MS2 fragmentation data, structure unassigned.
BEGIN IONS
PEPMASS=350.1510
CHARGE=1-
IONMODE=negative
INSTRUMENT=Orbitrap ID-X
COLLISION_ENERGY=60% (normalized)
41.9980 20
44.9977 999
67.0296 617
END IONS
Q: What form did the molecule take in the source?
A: [M+HCOO]-
Q: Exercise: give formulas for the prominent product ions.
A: 67.0296 C3H3N2-
Q: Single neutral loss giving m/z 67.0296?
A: C17H17NO3
Q: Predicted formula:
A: C19H19N3O
Q: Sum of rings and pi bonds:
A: 12
Q: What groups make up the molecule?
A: amide, benzene ring, imidazole
Q: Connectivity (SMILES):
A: O=C(NCCCn1ccnc1)c1ccc(-c2ccccc2)cc1
